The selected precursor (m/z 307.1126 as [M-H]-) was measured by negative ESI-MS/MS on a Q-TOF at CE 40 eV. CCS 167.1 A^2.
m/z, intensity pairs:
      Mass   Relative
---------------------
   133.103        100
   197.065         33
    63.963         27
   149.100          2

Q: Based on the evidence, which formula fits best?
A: C15H20N2O3S
Q: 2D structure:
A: O=S(=O)(Nc1c(C)noc1C)c1c(C)c(C)cc(C)c1C
